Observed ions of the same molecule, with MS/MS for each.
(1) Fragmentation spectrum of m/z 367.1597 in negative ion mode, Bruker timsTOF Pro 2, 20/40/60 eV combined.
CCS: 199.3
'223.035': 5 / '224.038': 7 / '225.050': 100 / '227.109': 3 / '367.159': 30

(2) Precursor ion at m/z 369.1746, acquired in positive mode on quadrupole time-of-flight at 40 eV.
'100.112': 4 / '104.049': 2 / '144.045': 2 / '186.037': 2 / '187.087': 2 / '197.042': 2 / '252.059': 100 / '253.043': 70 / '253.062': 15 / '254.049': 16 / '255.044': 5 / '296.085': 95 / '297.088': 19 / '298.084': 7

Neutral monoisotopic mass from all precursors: 368.1670 from 367.1597 as [M-H]-, 368.1673 from 369.1746 as [M+H]+.
- Assigned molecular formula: C20H24N4OS
- Major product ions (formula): from the [M-H]- precursor, 225.050 C13H9N2S-; 223.035 C13H7N2S-
- Suggested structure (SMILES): CCN(CC)CCNC(=O)c1cn(-c2ccccc2)nc1-c1cccs1
